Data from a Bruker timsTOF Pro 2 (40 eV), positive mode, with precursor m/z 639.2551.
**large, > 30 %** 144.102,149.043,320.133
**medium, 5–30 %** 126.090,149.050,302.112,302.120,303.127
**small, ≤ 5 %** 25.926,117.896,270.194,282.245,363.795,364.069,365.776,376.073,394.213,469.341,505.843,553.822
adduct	[2M+H]+
formula	C17H21NO3S
smiles	OC(=O)C(C)CN(C(=O)C1SCCc2ccccc21)C1CC1
